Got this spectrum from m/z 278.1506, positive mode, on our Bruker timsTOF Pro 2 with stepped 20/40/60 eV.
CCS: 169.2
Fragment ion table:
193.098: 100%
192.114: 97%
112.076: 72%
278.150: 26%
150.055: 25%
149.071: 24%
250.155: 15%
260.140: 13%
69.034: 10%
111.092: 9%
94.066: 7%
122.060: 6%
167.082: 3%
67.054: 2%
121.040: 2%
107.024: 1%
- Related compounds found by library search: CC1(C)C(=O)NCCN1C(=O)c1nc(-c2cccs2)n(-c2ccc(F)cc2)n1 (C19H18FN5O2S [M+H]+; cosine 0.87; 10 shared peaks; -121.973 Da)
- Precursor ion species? [M+H]+
- Monoisotopic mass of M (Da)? 277.1426
- Best-fit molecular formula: C14H19N3O3
- Annotate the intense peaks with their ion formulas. 193.098 C10H13N2O2+, 192.114 C10H14N3O+, 150.055 C8H8NO2+, 149.071 C8H9N2O+, 112.076 C6H10NO+
- Output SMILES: CC1(C)C(=O)NCCN1C(=O)c1coc(CC2CC2)n1
